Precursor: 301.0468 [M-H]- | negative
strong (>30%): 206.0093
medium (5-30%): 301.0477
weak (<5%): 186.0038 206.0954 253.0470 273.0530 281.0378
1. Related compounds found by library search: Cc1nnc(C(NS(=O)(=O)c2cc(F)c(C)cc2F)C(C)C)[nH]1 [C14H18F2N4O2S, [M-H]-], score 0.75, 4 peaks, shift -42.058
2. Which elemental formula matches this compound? C12H12F2N2O3S
3. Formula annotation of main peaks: 273.0530 C11H11F2N2O2S-, 206.0093 C7H6F2NO2S-
4. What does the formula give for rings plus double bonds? 7
5. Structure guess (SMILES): Fc1c(S(=O)(=O)NCCc2cnoc2)ccc(C)c1F
6. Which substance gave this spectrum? 2,3-difluoro-4-methyl-N-[2-(1,2-oxazol-4-yl)ethyl]benzene-1-sulfonamide
7. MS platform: Bruker timsTOF Pro 2
8. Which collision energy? 20 eV
9. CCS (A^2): 160.1
